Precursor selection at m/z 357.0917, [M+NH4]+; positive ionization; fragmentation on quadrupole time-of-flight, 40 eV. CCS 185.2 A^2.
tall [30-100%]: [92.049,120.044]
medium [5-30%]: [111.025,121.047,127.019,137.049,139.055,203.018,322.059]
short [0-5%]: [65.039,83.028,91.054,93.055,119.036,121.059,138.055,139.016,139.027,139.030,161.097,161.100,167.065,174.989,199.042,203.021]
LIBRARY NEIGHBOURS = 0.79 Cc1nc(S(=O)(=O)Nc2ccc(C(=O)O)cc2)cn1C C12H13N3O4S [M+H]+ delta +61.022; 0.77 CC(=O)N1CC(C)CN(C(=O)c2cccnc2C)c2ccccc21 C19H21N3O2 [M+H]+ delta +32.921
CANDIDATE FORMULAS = C15H14FNO5S (+0.6 ppm), C12H15F2NO6S (-2.8 ppm), C9H16F3NO7S (-6.1 ppm), C16H13N5S2 (-9.9 ppm); 94 CHNOPSFCl formulas within 10 ppm
FORMULA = C15H14FNO5S
SMILES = CCOc1cc(S(=O)(=O)Nc2cccc(C(=O)O)c2)ccc1F
NAME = 3-(3-ethoxy-4-fluorobenzenesulfonamido)benzoic acid
